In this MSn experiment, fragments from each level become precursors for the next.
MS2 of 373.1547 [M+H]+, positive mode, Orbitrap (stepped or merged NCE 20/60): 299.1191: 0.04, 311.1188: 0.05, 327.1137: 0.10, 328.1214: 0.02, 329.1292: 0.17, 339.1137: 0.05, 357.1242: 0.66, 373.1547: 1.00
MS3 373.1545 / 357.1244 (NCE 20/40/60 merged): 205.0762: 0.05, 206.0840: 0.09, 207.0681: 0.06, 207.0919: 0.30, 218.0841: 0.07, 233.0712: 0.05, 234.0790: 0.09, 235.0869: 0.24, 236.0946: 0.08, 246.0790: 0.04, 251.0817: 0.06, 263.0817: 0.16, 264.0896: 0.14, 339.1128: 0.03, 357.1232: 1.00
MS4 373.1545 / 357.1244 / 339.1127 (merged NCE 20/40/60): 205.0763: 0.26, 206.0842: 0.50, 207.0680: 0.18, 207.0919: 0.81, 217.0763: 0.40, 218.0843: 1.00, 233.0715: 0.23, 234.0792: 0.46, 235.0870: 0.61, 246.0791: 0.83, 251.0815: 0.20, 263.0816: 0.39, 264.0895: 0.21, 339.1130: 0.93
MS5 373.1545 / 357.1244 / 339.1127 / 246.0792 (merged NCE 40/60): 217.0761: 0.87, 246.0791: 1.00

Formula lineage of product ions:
C23H21N2O3+, minus CH4 gives C22H17N2O3+, minus H2O gives C22H15N2O2+, minus C6H5O gives C16H10N2O+
Q: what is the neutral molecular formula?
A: C23H20N2O3
Q: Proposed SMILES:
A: COc1cc2nccc(Nc3cccc(Oc4ccccc4)c3)c2cc1OC
